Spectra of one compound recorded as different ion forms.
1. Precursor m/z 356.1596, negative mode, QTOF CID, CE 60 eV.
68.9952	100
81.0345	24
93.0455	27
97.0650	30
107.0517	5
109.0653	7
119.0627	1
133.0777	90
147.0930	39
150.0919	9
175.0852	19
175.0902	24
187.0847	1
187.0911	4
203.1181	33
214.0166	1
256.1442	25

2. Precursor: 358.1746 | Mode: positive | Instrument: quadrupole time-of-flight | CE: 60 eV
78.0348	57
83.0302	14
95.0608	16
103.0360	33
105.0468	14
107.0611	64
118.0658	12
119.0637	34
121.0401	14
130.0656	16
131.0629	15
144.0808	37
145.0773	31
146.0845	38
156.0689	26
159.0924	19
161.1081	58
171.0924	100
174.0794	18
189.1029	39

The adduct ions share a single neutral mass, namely 357.1669 from 356.1596 as [M-H]-, 357.1673 from 358.1746 as [M+H]+.
{"formula": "C17H22F3N3O2", "fragments": "from the [M+H]+ precursor, 144.0808 C10H10N+, 130.0656 C9H8N+, 103.0360 C5H5F2+, 95.0608 C5H7N2+", "smiles": "CC1CN(c2ccccn2)CC1C(=O)NC1(C(F)(F)F)CCOCC1", "name": "(3S,4S)-4-methyl-1-(pyridin-2-yl)-N-[4-(trifluoromethyl)oxan-4-yl]pyrrolidine-3-carboxamide"}
